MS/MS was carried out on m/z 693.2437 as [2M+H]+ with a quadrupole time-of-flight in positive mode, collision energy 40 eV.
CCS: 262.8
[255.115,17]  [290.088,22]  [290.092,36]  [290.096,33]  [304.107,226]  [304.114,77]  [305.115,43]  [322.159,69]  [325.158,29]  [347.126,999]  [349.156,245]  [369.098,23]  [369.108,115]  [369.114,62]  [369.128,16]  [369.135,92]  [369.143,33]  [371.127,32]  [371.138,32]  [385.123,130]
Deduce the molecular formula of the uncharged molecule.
C18H14N6O2
Enter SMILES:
Cn1nnnc1-c1cccc(NC(=O)c2cc(-c3ccccc3)on2)c1
